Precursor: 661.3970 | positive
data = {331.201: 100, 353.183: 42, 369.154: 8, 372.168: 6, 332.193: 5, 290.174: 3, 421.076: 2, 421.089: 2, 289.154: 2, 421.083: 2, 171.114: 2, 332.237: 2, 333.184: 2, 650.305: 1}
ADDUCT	[2M+H]+
FORMULA	C19H26N2O3
PRECURSOR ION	C38H53N4O6+
FRAGMENTS	331.201 C19H27N2O3+
SMILES	Cc1cc(C)c(CC(=O)N2CCC(CN3CCOC3=O)C2)c(C)c1
INSTRUMENT	Bruker timsTOF Pro 2
COLLISION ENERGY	40 eV
CCS	243.7
